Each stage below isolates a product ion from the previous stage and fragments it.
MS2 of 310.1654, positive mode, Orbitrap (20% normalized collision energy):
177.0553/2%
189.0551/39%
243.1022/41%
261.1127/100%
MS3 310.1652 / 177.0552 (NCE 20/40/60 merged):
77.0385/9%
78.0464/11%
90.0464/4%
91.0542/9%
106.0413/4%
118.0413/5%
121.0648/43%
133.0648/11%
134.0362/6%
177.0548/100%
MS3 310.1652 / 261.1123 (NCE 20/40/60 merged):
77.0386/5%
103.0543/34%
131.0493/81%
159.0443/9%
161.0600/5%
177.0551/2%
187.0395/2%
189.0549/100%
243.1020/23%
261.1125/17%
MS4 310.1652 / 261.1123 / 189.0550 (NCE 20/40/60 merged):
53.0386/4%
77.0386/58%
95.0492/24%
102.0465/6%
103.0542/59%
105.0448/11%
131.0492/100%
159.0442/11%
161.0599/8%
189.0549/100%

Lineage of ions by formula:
C16H24NO5+, minus C6H15NO2 gives C10H9O3+
C16H24NO5+, minus CH7NO gives C15H17O4+, minus C4H8O gives C11H9O3+
Adduct: [M+NH4]+
Formula: C16H20O5
Class: Coumarins and derivatives
Smiles: COc1ccc2ccc(=O)oc2c1CC(O)C(C)(C)OC
Name: 8-(2-hydroxy-3-methoxy-3-methylbutyl)-7-methoxychromen-2-one
Reported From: Murraya paniculata
